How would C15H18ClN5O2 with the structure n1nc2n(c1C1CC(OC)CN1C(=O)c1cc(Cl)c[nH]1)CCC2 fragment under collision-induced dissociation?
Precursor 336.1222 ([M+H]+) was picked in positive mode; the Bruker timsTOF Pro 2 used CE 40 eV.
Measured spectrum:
mass/charge: 110.072,100.076,68.051,209.140,136.088
norm. int.: 100,31,8,3,2
Ion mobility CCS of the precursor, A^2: 180.8
